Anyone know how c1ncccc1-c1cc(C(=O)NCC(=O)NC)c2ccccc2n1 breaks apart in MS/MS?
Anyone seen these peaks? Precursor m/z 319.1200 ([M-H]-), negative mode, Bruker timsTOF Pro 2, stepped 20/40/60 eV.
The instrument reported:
85.0412 5
103.0308 2
113.0360 100
204.0694 21
205.0774 85
262.0985 6
288.0756 3
319.1203 88
CCS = 181.8
